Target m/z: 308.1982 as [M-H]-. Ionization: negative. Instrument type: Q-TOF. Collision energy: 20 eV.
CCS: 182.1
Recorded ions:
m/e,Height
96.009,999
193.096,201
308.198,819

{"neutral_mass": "309.2052", "precursor_ion": "C16H26N3O3-", "formula": "C16H27N3O3", "groups": "urea; morpholine", "smiles": "N1(C(=O)NCc2cc(C(CC)CC)no2)CCOCC1CC"}
